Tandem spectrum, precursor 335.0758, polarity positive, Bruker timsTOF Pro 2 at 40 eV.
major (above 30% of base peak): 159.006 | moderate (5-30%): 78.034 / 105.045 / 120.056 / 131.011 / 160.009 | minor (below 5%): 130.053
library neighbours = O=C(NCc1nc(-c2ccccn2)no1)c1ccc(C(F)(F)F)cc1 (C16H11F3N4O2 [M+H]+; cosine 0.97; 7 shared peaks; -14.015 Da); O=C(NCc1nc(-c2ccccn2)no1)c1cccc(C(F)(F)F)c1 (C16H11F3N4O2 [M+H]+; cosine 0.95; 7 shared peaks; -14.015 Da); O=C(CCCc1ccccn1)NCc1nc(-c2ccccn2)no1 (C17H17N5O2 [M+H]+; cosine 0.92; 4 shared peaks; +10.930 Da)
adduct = [M+H]+
candidate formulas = C17H13ClF2N2O (+0.2 ppm), C11H19N4O2PS2 (-0.5 ppm), C10H15FN6O2S2 (+1.0 ppm), C15H9F3N4O2 (+2.3 ppm), C11H14F4O7 (+2.9 ppm); 104 CHNOPSFCl formulas within 10 ppm
formula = C15H9F3N4O2
fragments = 159.006 C7H2F3O+, 131.011 C6H2F3+, 120.056 C6H6N3+, 78.034 C5H4N+
smiles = c1cccc(-c2noc(CNC(=O)c3cc(F)c(F)c(F)c3)n2)n1
name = 3,4,5-trifluoro-N-{[3-(pyridin-2-yl)-1,2,4-oxadiazol-5-yl]methyl}benzamide
